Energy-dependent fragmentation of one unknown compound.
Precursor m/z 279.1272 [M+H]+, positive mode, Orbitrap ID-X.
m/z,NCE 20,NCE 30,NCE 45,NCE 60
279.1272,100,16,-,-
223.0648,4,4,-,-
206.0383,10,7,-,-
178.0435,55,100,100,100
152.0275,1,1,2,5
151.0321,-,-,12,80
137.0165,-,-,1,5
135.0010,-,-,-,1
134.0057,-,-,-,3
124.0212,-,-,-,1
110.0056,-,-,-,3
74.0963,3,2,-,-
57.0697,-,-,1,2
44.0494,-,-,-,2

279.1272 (C13H19N4OS+) is most intense at low collision energy but is overtaken by 178.0435 (C8H8N3S+) at high collision energy.
{"fragments": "178.0435 C8H8N3S+", "formula": "C13H18N4OS", "smiles": "CC(Nc1ncnc2ccsc12)C(=O)NC(C)(C)C"}
